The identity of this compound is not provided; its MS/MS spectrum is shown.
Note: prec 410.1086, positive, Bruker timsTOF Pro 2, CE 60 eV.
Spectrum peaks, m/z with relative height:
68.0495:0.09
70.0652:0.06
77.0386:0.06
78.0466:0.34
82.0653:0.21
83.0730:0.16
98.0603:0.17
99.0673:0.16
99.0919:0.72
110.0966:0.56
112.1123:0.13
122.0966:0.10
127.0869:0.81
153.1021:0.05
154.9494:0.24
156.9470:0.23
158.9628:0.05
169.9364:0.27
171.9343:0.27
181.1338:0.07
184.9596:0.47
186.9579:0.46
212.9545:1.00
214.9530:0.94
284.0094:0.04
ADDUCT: [M+H]+
FORMULA: C18H24BrN3O3
GROUPS: amide; lactam; methoxy; tertiary amine; benzene ring; piperidine; aryl bromide
SMILES: COc1ccc(Br)c(C(=O)NC2CCN(C3CCN(C)C3=O)CC2)c1
